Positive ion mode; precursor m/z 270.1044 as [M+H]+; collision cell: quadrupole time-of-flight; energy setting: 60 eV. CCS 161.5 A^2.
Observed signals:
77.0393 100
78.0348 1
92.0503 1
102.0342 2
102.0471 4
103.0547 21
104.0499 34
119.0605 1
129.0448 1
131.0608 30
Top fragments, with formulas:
131.0608 C8H7N2+; 104.0499 C7H6N+
Can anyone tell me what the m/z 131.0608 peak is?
C8H7N2+
Mass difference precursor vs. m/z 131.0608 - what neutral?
C7H6FNO
Q: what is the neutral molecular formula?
C15H12FN3O
How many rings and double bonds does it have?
11
Which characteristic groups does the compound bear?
amide, benzene ring, pyrazole, aryl fluoride
What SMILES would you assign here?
O=C(Cn1ncc2ccccc21)Nc1ccc(F)cc1
